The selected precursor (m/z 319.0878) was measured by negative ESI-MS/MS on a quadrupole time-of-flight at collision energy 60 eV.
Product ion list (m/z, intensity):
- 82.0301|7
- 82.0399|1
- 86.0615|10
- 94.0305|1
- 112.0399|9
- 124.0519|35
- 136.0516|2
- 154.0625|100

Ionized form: [M-H]-
What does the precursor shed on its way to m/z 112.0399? C9H9N3OS
Best-fit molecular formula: C14H16N4O3S
double_bond_equivalents: 9
Proposed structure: COc1cccc(-c2nsc(NC(=O)N3CCOCC3)n2)c1
